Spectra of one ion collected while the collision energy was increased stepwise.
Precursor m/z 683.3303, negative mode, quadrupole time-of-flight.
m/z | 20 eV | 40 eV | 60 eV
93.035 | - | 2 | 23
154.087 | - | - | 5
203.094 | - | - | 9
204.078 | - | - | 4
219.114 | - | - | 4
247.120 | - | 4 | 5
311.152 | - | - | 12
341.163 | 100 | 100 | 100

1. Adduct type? [2M-H]-
2. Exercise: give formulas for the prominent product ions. 341.163 C18H21N4O3-, 311.152 C17H19N4O2-, 93.035 C6H5O-
3. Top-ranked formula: C18H22N4O3
4. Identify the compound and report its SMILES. O=C(NCc1nc(COc2ccccc2)n[nH]1)C1CC12CCOCC2
